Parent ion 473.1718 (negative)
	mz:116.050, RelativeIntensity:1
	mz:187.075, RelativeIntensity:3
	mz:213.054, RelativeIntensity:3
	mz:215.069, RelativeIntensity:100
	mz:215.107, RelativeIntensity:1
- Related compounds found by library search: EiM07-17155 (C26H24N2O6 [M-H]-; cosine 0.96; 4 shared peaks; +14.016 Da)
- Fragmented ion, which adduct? [M-H]-
- State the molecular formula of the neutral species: C27H26N2O6
- How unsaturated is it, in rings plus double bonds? 16
- Likely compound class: Carboxylic acids and derivatives
- functional_groups: carboxylic acid; amide; benzene ring; indole
- Structure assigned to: EiM07-17202
- Output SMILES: Cc1cc(OC(C)C(=O)NC(Cc2c[nH]c3ccccc23)C(=O)O)c2c3c(c(=O)oc2c1)CCC3
- Instrument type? Orbitrap ID-X
- Collision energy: NCE 60%
